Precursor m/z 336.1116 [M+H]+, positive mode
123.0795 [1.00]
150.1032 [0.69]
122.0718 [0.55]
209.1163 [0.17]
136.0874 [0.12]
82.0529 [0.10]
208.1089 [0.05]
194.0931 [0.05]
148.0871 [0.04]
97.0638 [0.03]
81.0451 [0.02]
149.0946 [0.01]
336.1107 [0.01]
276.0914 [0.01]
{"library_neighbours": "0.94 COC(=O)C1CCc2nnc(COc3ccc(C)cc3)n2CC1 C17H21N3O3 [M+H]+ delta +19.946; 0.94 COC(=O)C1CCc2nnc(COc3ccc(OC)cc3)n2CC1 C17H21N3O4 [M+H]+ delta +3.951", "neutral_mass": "335.1037", "formula": "C16H18ClN3O3", "fragments": "208.1089 C10H14N3O2+; 194.0931 C9H12N3O2+; 150.1032 C8H12N3+; 148.0871 C8H10N3+; 136.0874 C7H10N3+; 122.0718 C6H8N3+; 97.0638 C6H9O+", "groups": "ester, methoxy, benzene ring, aryl chloride", "smiles": "c1cc(OCc2nnc3n2CCC(C(=O)OC)CC3)ccc1Cl", "instrument": "Bruker timsTOF Pro 2", "collision_energy": "40 eV", "ccs": "180.8"}
